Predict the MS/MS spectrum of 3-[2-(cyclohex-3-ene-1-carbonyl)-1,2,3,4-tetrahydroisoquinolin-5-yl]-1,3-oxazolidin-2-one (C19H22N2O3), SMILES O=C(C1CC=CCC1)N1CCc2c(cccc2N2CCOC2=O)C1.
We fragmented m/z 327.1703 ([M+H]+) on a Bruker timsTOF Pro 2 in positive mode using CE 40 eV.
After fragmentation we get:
# over 30%
81.0701	158.0970	202.0862
# 5 to 30%
115.0557	117.0699	130.0656	143.0737	190.0869	219.1126
